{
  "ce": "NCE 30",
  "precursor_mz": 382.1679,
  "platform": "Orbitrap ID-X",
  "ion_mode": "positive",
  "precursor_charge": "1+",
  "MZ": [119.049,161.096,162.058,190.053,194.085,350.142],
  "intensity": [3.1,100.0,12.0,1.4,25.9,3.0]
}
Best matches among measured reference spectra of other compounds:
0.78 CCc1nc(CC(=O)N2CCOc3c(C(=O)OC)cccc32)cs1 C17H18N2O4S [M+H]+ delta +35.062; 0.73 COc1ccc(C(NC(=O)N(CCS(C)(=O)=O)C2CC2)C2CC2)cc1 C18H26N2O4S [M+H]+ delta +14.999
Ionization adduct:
[M+H]+
Possible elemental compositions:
C13H25F5N3O2P (+0.4 ppm), C19H27NO5S (-1.0 ppm), C13H28N5O4PS (+1.7 ppm), C16H25F2NO7 (+1.9 ppm), C15H20F5N5O (+4.8 ppm); 41 CHNOPSFCl formulas within 5 ppm
Formula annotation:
C19H27NO5S
Ion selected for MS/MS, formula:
C19H28NO5S+
Major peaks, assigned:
194.085 C7H16NO3S+; 162.058 C6H12NO2S+; 161.096 C11H13O+
Which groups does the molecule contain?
amide, sulfone, methoxy, benzene ring
Compound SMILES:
COCCN(C(=O)C1CC(C)(C)Oc2ccccc21)C1CCS(=O)(=O)C1
